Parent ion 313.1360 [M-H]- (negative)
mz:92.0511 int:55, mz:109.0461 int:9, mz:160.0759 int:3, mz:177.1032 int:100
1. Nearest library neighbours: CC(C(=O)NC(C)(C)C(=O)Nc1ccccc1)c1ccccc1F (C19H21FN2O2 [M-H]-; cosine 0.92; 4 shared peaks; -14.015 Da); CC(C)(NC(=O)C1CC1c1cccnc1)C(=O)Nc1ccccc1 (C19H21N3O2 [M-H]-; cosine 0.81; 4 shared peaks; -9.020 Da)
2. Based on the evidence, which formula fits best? C18H19FN2O2
3. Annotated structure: c1cccc(NC(=O)C(C)(C)NC(=O)Cc2ccccc2F)c1
4. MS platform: Bruker timsTOF Pro 2
5. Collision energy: 40 eV
6. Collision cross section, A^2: 178.2
